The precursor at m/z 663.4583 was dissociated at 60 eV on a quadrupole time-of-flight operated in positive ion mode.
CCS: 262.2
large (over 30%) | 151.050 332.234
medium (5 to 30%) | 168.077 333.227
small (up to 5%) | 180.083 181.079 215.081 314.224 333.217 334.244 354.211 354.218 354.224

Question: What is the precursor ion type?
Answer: [2M+H]+
Question: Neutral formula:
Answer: C19H29N3O2
Question: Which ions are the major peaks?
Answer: 332.234 C19H30N3O2+; 168.077 C7H10N3O2+; 151.050 C7H7N2O2+
Question: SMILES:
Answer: O=C(c1cc2n(n1)CCCO2)N1CCCCCC1C1CCCCC1
Question: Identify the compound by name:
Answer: 2-cyclohexyl-1-{5H,6H,7H-pyrazolo[3,2-b][1,3]oxazine-2-carbonyl}azepane
